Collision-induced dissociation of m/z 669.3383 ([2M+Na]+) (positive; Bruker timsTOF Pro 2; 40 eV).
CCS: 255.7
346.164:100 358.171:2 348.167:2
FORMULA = C18H21N5O
RDBE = 11
